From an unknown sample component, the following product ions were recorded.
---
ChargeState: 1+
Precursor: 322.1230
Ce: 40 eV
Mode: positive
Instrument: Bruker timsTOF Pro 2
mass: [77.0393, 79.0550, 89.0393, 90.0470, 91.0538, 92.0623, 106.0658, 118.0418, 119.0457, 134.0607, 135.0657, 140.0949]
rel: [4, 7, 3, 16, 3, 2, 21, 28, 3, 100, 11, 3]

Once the [M+H]+ adduct is accounted for, M = 322.1230 - 1.0073 = 321.1157 Da.
52 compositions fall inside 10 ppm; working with C15H19N3O3S (+3.1 ppm; RDBE 8).
Main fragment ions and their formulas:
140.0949 C7H12N2O+, loss of C8H8NO2S
134.0607 C8H8NO+, loss of C7H12N2O2S
106.0658 C7H8N+, loss of C8H12N2O3S
90.0470 C7H6+, loss of C8H14N3O3S
89.0393 C7H5+, loss of C8H15N3O3S
79.0550 C6H7+, loss of C9H13N3O3S
77.0393 C6H5+, loss of C9H15N3O3S; phenyl
Interpreted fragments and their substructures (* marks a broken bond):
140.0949 *Cc1nc(C(C)(C)C)no1
134.0607 *Cc1cccc(C(N)=O)c1
90.0470 *Cc1cccc(*)c1
89.0393 *Cc1cccc(*)c1
This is 3-{[(3-tert-butyl-1,2,4-oxadiazol-5-yl)methanesulfinyl]methyl}benzamide (C15H19N3O3S): CC(C)(C)c1noc(CS(=O)Cc2cccc(C(N)=O)c2)n1
